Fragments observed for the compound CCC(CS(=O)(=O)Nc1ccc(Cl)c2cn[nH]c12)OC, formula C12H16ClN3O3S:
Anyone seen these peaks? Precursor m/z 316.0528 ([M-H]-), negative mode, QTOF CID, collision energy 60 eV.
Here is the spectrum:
msms = [(63.963, 16.8), (101.006, 2.1), (102.023, 25.0), (119.018, 4.4), (129.031, 5.5), (130.042, 13.6), (165.010, 100.0)]
